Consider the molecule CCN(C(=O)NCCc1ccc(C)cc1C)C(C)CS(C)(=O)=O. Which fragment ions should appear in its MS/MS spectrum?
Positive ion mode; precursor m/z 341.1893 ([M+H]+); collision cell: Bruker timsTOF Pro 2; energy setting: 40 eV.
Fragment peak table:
> 30 %	72.0812 [C4H10N+]; 86.0969 [C5H12N+]; 95.0165 [C2H7O2S+]; 133.1017 [C10H13+]; 166.0902 [C6H16NO2S+]
5–30 %	121.0323 [C4H9O2S+]; 168.0866; 176.1074 [C11H14NO+]
≤ 5 %	105.0705 [C8H9+]; 131.0861 [C10H11+]; 158.0971 [C11H12N+]
Collision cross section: 177.0
